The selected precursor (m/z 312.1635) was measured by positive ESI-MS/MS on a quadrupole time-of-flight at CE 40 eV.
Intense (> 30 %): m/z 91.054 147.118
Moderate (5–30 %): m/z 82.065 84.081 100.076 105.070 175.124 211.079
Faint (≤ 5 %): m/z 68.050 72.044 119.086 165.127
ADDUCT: [M+H]+
NEUTRAL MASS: 311.1555
FORMULA: C16H25NO3S
GROUPS: alcohol, sulfonamide, benzene ring, piperidine
SMILES: CC(C)CCc1ccc(S(=O)(=O)N2CCC(O)CC2)cc1
